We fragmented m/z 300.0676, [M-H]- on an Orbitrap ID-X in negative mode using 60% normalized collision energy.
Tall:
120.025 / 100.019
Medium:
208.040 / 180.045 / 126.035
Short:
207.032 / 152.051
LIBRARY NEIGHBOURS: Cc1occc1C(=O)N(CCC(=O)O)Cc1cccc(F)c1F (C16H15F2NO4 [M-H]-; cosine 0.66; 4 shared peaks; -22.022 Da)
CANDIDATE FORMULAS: C13H17Cl2N3O (0.0 ppm), C16H12FNO4 (-0.5 ppm), C11H13ClFN5O2 (+2.3 ppm), C9H12FN7O2S (-2.8 ppm), C10H18Cl2FN3O2 (-3.8 ppm); 26 CHNOPSFCl formulas within 5 ppm
FORMULA: C16H12FNO4
SMILES: CC(Oc1ccc(Oc2ccc(C#N)cc2F)cc1)C(=O)O
NAME: Cyhalofop
